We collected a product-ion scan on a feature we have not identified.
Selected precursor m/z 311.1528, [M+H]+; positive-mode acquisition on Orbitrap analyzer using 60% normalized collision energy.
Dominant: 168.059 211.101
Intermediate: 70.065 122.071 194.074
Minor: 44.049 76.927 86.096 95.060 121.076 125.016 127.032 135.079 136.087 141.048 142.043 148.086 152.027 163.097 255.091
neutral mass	310.1463
precursor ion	C14H23N4O2S+
fragments	211.101 C9H15N4S+; 194.074 C9H12N3S+; 168.059 C7H10N3S+; 122.071 C6H8N3+; 70.065 C4H8N+
neutral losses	C5H8O2 (C5H8O2 (Boc group as isobutene + CO2)) to 211.101
formula	C14H22N4O2S
smiles	CSc1nccc(N2CCN(C(=O)OC(C)(C)C)CC2)n1
